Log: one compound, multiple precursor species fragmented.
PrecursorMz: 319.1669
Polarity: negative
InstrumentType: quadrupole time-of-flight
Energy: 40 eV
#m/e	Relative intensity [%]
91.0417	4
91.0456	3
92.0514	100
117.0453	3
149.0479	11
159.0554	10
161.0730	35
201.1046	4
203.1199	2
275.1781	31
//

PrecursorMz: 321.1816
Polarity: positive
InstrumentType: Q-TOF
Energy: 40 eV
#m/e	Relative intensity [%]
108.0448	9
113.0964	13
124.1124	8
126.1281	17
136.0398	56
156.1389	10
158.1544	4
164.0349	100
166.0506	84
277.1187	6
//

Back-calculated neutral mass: 320.1742 from 319.1669 as [M-H]-; 320.1743 from 321.1816 as [M+H]+.
1. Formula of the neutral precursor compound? C17H24N2O4
2. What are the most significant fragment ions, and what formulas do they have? from the [M+H]+ precursor, 166.0506 C8H8NO3+; 164.0349 C8H6NO3+; 136.0398 C7H6NO2+; 126.1281 C8H16N+; 113.0964 C7H13O+
3. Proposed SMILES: CCCC1(COC)CCCN1C(=O)c1cc(C(=O)O)cnc1C
4. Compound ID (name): 5-[2-(methoxymethyl)-2-propylpyrrolidine-1-carbonyl]-6-methylpyridine-3-carboxylic acid
